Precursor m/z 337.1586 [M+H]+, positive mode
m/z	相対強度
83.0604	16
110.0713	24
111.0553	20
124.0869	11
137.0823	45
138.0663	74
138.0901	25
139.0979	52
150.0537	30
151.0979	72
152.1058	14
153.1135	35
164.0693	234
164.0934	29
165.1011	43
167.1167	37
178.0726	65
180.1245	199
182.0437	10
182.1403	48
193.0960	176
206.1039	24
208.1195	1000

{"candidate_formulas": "C17H21F5O (+0.2 ppm), C15H18F2N6O (+0.9 ppm), C14H25FN2O4S (-1.7 ppm), C16H26ClFO4 (+2.9 ppm); 25 CHNOPSFCl formulas within 5 ppm", "formula": "C15H18F2N6O", "precursor_ion": "C15H19F2N6O+", "fragments": "208.1195 C9H14N5O+; 193.0960 C8H11N5O+; 180.1245 C8H14N5+; 164.0693 C7H8N4O+; 151.0979 C7H11N4+", "groups": "urea, benzene ring, pyrimidine, aryl fluoride", "smiles": "CN(C)c1ncc(NC(=O)Nc2cc(F)cc(F)c2)c(N(C)C)n1", "instrument": "Orbitrap ID-X", "collision_energy": "60% (normalized)"}
